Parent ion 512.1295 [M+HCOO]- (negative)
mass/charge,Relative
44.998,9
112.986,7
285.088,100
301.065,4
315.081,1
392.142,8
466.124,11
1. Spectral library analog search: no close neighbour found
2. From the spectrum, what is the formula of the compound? C24H22FN3O4S
3. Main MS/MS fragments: 466.124 C24H21FN3O4S-; 301.065 C15H13N2O3S-
4. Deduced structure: O=C(CSc1nc2c(oc3ccccc32)c(=O)n1CC1CCCO1)NCc1ccc(F)cc1
5. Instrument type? Orbitrap ID-X
6. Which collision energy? 20% (normalized)
